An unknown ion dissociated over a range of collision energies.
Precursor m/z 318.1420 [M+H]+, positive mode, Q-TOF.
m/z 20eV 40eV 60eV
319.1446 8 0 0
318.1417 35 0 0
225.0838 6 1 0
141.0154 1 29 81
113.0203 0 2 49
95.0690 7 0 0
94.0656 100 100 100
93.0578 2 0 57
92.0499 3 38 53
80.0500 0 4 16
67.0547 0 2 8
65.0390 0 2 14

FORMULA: C17H17F2N3O
SMILES: O=C(c1cccc(F)c1F)N1CCN(Cc2cccnc2)CC1
